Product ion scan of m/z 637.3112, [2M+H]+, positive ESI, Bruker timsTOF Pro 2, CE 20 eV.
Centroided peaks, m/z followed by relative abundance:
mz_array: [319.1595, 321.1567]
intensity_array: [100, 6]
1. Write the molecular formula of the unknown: C16H22N4OS
2. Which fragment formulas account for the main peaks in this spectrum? 319.1595 C16H23N4OS+
